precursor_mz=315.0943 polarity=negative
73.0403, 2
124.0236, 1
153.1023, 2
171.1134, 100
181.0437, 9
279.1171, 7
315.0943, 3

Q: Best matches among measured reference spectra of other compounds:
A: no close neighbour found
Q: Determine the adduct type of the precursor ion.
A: [M-H]-
Q: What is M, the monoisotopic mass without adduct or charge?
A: 316.1012
Q: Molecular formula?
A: C14H21ClN2O2S
Q: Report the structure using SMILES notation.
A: CC(C)(C)CC(=O)NCC(=O)NCCc1ccc(Cl)s1
Q: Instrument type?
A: Bruker timsTOF Pro 2
Q: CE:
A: 20 eV
Q: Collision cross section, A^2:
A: 179.6
